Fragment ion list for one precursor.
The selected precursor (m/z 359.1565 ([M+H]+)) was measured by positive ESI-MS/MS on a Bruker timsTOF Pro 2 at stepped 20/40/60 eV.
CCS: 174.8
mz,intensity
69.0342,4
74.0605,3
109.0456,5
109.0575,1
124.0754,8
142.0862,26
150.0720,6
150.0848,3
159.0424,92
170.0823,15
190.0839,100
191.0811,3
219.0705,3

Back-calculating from [M+H]+, 359.1565 - 1.0073 yields a neutral mass of 358.1492 Da.
formula_candidates=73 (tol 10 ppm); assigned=C17H21F3N2O3; error=-3.4 ppm; rdbe=7
What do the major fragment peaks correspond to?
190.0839 C9H11F3N+, loss of C8H11NO3
170.0823 C8H12NO3+, loss of C9H10F3N
159.0424 C8H6F3+, loss of C9H16N2O3
142.0862 C7H12NO2+, loss of C10H10F3NO
124.0754 C7H10NO+, loss of C10H12F3NO2
69.0342 C4H5O+, loss of C13H17F3N2O2
What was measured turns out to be c1(CN(C)C(=O)C(NC(=O)C2CC2)C(C)O)ccccc1C(F)(F)F, i.e. C17H21F3N2O3.
